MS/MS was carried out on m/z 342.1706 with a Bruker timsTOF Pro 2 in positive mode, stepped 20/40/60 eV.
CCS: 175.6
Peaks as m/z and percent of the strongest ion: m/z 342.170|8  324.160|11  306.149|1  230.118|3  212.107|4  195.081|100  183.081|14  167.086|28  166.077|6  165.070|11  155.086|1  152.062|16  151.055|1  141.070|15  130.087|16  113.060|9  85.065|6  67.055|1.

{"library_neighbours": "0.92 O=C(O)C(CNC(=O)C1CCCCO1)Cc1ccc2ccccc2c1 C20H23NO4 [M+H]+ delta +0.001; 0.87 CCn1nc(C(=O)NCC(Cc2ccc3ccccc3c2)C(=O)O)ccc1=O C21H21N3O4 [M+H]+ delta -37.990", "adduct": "[M+H]+", "neutral_mass": "341.1627", "formula": "C20H23NO4", "smiles": "O=C(O)C(CNC(=O)C1CCCOC1)Cc1ccc2ccccc2c1"}
